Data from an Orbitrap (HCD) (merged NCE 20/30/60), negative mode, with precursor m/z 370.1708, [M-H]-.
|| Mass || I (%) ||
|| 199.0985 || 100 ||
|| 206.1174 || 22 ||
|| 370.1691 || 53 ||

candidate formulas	C19H25N5OS (+0.3 ppm), C14H29NO10 (-2.9 ppm), C17H30N3O2PS (-4.2 ppm); 28 CHNOPSFCl formulas within 5 ppm
formula	C19H25N5OS
fragments	199.0985 C11H11N4-
